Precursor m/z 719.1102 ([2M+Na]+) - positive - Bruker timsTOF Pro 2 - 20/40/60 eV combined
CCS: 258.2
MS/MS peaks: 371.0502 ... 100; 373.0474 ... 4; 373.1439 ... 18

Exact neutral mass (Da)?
348.0602
Proposed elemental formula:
C16H16N2O3S2
